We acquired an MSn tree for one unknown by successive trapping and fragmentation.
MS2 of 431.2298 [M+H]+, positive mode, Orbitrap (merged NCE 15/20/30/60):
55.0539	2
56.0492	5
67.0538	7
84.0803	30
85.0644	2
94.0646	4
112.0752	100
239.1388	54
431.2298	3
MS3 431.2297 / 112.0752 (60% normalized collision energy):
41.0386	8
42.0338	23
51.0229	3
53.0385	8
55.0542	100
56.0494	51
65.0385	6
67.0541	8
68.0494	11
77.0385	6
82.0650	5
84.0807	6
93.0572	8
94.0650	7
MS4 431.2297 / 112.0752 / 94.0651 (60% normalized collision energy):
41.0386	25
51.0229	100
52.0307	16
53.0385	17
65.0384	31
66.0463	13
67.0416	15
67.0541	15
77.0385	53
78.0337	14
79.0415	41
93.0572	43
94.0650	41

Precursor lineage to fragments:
C22H31N4O5+, minus C16H21N3O4 gives C6H10NO+, minus H2O gives C6H8N+
- What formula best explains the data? C22H30N4O5
- Structure, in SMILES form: CCOc1ccc(-c2noc(N3CCC(C(=O)NCC4CCCO4)CC3)n2)cc1OC
- Compound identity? 1-[3-(4-ETHOXY-3-METHOXYPHENYL)-1,2,4-OXADIAZOL-5-YL]-N-[(OXOLAN-2-YL)METHYL]PIPERIDINE-4-CARBOXAMIDE
